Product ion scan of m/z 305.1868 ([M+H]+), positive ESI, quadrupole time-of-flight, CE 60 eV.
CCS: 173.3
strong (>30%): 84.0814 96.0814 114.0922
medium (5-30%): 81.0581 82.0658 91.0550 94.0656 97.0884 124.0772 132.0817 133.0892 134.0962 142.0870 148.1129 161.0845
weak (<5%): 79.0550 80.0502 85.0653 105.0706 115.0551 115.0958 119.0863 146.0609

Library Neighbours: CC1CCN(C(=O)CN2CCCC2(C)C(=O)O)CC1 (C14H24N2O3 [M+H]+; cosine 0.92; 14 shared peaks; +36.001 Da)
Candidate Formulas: C14H25FN2O4 (-1.0 ppm), C17H24N2O3 (+2.7 ppm), C12H25ClN6O (+5.5 ppm), C17H27ClF2 (+8.5 ppm), C12H22F2N6O (-9.2 ppm); 16 CHNOPSFCl formulas within 10 ppm
Formula: C17H24N2O3
Smiles: Cc1cc(C)c(NC(=O)CN2CCCC2(C)C(=O)O)c(C)c1
